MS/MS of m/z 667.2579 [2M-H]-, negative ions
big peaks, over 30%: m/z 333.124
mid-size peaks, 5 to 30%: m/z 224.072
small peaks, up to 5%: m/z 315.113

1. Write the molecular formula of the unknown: C20H18N2O3
2. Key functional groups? amide, phenol, benzene ring, pyridine
3. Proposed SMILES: Cn1ccc(C(=O)Nc2cc(Cc3ccccc3)ccc2O)cc1=O
4. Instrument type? Bruker timsTOF Pro 2
5. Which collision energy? 20/40/60 eV combined
6. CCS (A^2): 265.7
